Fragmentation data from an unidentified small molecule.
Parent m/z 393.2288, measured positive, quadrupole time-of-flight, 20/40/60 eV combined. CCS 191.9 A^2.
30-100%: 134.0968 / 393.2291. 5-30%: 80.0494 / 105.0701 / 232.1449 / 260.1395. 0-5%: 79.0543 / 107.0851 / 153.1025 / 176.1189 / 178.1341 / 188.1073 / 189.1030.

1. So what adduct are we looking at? [M+H]+
2. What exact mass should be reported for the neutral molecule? 392.2212
3. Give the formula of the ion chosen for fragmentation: C23H29N4O2+
4. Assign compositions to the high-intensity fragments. 260.1395 C14H18N3O2+, 232.1449 C13H18N3O+, 178.1341 C10H16N3+, 134.0968 C9H12N+, 105.0701 C8H9+, 80.0494 C5H6N+
5. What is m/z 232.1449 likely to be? C13H18N3O+
6. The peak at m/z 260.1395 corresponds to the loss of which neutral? C9H11N
7. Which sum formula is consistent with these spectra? C23H28N4O2
8. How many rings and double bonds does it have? 12
9. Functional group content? amide, lactam, tertiary amine, benzene ring, pyridine, piperazine
10. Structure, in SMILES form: Cc1cccc(N2CC(C(=O)N3CCN(Cc4ccncc4)CC3)CC2=O)c1C
